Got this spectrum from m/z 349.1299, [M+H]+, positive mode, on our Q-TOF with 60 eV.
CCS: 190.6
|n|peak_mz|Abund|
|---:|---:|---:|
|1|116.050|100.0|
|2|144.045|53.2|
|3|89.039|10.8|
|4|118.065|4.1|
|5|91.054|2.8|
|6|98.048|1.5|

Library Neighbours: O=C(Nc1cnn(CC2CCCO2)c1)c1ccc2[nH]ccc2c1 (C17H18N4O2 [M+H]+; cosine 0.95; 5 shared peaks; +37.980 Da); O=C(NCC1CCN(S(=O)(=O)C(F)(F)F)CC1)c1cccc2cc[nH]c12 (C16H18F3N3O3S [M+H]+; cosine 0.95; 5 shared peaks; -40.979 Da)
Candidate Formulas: C19H16N4O3 (+1.1 ppm), C10H26FN4O2PS2 (+2.1 ppm), C19H24O2S2 (+2.4 ppm), C15H20F3N2O2P (+3.4 ppm); 89 CHNOPSFCl formulas within 10 ppm
Formula: C19H16N4O3
Fragments: 144.045 C9H6NO+; 116.050 C8H6N+; 89.039 C7H5+
Smiles: Cc1nnc(COc2ccc(NC(=O)c3ccc4cc[nH]c4c3)cc2)o1
